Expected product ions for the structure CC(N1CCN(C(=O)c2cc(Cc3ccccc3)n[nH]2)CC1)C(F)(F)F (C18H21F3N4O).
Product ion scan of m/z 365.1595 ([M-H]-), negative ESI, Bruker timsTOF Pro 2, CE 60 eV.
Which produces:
65.0149	11	C3HN2-
66.0355	8	C4H4N-
68.9964	16	CF3-
116.0500	100
157.0772	76	C10H9N2-
182.0735	6
185.0732	4	C11H9N2O-
211.0868	5	C13H11N2O-
224.0835	4	C13H10N3O-
226.0994	25	C13H12N3O-
238.0994	5	C14H12N3O-
295.1565	6	C17H19N4O-
Collision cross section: 193.8
